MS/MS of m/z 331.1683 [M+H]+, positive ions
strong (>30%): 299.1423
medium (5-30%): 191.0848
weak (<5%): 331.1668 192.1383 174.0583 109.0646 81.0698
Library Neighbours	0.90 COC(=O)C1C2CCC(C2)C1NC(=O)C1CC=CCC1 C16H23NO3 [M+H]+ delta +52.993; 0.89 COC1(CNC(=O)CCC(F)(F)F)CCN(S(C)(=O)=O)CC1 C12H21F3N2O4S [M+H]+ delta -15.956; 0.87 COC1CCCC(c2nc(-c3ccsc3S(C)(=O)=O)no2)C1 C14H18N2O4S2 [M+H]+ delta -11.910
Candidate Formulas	C18H23ClN4 (-0.3 ppm), C15H26N2O4S (-0.9 ppm), C17H27ClO4 (+3.7 ppm); 24 CHNOPSFCl formulas within 5 ppm
Formula	C15H26N2O4S
Fragments	299.1423 C14H23N2O3S+, 191.0848 C7H15N2O2S+, 174.0583 C7H12NO2S+
Neutral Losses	CH4O (methanol) to 299.1423
Groups	amide, methoxy, sulfonamide, piperidine
Smiles	COC1(CNC(=O)C2CC=CCC2)CCN(S(C)(=O)=O)CC1
Instrument	Orbitrap ID-X
Collision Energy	15% (normalized)
